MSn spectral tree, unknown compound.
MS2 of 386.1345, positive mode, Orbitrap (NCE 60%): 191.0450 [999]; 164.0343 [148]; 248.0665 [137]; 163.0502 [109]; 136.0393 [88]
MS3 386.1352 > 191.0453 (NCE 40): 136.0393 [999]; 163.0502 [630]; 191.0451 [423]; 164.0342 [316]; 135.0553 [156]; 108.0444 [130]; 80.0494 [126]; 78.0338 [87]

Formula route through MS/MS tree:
C19H20N3O6+ -(C10H13NO3)-> C9H7N2O3+
adduct	[M+H]+
formula	C19H19N3O6
smiles	COc1cccc(C2C3=C(COC3=O)Nc3c2c(=O)n(C)c(=O)n3C)c1OC
